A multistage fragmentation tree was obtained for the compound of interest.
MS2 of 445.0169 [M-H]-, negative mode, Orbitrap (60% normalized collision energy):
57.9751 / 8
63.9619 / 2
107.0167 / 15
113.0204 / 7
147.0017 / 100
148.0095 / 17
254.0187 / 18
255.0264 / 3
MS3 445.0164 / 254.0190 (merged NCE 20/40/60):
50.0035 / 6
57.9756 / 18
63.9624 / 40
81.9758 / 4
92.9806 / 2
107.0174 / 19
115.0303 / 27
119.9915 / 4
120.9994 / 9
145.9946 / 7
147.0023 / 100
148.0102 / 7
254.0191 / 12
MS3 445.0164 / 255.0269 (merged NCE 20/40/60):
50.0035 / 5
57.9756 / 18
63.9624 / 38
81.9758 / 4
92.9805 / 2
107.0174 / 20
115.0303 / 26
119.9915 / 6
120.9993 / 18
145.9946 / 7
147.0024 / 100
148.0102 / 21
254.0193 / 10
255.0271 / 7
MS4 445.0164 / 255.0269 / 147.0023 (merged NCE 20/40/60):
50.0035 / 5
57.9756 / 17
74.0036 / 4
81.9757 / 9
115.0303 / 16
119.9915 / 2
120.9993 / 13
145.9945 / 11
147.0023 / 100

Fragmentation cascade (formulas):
C17H15F2N2O4S3-, minus C7H5F2O2S gives C10H10N2O2S2-
C17H15F2N2O4S3-, minus C7H4F2O2S gives C10H11N2O2S2-, minus C3H8O2S gives C7H3N2S-
{"formula": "C17H16F2N2O4S3", "smiles": "CCCS(=O)(=O)c1nc2ccc(NS(=O)(=O)Cc3cc(F)cc(F)c3)cc2s1", "name": "1-(3,5-DIFLUOROPHENYL)-N-[2-(PROPANE-1-SULFONYL)-1,3-BENZOTHIAZOL-6-YL]METHANESULFONAMIDE"}
